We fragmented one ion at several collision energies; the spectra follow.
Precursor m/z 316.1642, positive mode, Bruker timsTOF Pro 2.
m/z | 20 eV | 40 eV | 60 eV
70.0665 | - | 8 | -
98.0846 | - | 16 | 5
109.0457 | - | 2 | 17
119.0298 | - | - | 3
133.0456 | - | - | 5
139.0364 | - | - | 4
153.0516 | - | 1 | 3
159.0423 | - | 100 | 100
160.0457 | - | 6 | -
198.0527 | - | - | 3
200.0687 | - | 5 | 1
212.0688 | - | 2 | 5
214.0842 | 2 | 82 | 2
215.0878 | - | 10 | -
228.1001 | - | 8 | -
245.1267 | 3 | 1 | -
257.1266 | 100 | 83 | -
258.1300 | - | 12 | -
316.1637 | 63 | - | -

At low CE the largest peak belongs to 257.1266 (C13H16F3N2+); by high CE, 159.0423 (C8H6F3+) is largest.
ADDUCT	[M+H]+
FRAGMENTS	257.1266 C13H16F3N2+, 214.0842 C11H11F3N+, 159.0423 C8H6F3+, 98.0846 C5H10N2+
FORMULA	C15H20F3N3O
SMILES	NC(=O)CCN1CCN(Cc2cccc(C(F)(F)F)c2)CC1
